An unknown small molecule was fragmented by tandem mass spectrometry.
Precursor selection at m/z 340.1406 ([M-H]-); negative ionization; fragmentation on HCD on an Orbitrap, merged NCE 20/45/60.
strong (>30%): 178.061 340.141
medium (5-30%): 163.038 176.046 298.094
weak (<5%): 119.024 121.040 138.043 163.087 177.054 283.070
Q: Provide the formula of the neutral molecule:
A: C17H19N5O3
Q: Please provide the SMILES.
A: C(=O)(Nc1cccnc1)c1cc2c(=O)n(C)c(=O)n(C)c2n1CCC
Q: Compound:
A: 1,3-dimethyl-2,4-dioxo-7-propyl-N-(pyridin-3-yl)-2,3,4,7-tetrahydro-1H-pyrrolo[2,3-d]pyrimidine-6-carboxamide
